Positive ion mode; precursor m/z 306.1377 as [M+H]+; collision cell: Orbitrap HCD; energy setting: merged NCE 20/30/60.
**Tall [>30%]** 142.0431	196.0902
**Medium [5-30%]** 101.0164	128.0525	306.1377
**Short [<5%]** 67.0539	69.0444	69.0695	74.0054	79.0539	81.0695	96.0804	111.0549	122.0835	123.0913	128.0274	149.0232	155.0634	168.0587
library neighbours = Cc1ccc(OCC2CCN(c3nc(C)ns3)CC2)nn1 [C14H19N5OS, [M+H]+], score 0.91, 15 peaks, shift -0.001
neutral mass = 305.1310
formula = C14H19N5OS
precursor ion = C14H20N5OS+
smiles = Cc1cnc(OCC2CCCN(c3nc(C)ns3)C2)nc1
